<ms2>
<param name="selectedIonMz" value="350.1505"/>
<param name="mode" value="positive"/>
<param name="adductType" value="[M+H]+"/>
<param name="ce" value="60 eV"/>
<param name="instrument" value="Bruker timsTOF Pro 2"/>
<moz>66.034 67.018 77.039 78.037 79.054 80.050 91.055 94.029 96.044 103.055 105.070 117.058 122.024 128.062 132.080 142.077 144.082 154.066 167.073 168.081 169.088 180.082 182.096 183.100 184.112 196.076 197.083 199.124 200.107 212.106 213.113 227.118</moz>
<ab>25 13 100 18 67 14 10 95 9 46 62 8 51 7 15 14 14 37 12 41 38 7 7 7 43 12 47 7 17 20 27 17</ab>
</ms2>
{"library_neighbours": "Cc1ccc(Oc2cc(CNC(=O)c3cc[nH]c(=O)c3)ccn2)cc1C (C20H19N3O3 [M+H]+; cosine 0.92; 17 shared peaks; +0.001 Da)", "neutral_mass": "349.1426", "formula": "C20H19N3O3", "groups": "amide, benzene ring, pyridine", "smiles": "Cc1cccc(Oc2cc(CNC(=O)c3cc[nH]c(=O)c3)ccn2)c1C"}
